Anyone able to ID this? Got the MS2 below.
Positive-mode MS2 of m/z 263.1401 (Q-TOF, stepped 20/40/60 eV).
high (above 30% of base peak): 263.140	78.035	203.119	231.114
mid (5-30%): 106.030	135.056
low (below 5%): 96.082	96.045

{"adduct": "[M+H]+", "formula": "C14H18N2O3", "name": "methyl 3-methyl-1-(pyridine-2-carbonyl)piperidine-4-carboxylate", "smiles": "COC(=O)C1CCN(C(=O)c2ccccn2)CC1C"}
